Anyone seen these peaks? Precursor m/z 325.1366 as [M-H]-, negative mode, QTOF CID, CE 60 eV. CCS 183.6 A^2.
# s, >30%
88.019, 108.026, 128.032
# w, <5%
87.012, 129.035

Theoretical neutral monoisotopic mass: 326.1442
Identify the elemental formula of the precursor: C16H19F2N2O3-
Assign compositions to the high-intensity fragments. 128.032 C6H4F2N-, 88.019 C6H2N-, 87.012 C6HN-
What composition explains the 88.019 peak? C6H2N-
What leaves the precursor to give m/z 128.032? C10H15NO3
Formula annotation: C16H20F2N2O3
Rings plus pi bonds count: 7
Detected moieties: amide, benzene ring, aryl fluoride
Annotated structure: N(C(=O)C(=O)NC1CC(OCC)C1(C)C)c1cc(F)cc(F)c1
